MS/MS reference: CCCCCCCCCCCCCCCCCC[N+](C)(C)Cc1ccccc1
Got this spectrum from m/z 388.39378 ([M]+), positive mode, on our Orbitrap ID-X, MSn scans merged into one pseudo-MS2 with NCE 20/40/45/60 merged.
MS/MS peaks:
# High
65.03858 / 91.05413 [C7H7+]
# Mid
58.06500 [C3H8N+] / 296.33154 [C20H42N+] / 388.39392 [C27H50N+]
# Low
51.02300 / 63.02294 / 96.08069
